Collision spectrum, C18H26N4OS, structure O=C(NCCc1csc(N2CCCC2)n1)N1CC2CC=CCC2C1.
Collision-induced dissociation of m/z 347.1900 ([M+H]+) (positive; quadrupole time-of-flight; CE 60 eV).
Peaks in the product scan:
high, above 30% of base peak: 181.0799 | mid, 5-30%: 85.0108 / 139.0330 / 168.0725 / 179.0644 / 224.0858 | low, below 5%: 97.0762 / 127.0329
CCS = 187.1
